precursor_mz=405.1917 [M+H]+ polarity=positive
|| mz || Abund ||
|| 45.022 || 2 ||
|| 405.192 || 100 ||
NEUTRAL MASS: 404.1848
FORMULA: C23H24N4O3
PRECURSOR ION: C23H25N4O3+
RDBE: 14
GROUPS: lactam; aniline nitrogen; benzene ring; piperidine
SMILES: CC1CCN(c2ccc(-c3noc(CN4C(=O)COc5ccccc54)n3)cc2)CC1
NAME: 4-({3-[4-(4-METHYLPIPERIDIN-1-YL)PHENYL]-1,2,4-OXADIAZOL-5-YL}METHYL)-3,4-DIHYDRO-2H-1,4-BENZOXAZIN-3-ONE
INSTRUMENT: Orbitrap ID-X
COLLISION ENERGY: 20% (normalized)
